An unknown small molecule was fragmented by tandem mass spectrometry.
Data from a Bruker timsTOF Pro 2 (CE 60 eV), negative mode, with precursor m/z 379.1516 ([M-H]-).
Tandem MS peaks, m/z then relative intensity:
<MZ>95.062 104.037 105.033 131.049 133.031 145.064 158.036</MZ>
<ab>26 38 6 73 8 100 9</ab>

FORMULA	C19H20N6O3
GROUPS	amide, benzene ring
SMILES	Cc1nnnn1-c1cccc(NC(=O)c2ccccc2OCC(=O)N(C)C)c1
